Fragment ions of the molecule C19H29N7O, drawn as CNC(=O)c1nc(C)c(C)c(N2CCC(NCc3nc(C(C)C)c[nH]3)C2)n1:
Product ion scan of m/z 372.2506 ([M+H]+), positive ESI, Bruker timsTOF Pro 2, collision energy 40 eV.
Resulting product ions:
# Abundant (30-100%)
250.167
# Less abundant (5-30%)
233.141,163.099,191.130,123.092,205.109,232.157,222.135
# Low abundance (0-5%)
174.103,262.167,175.100,215.130
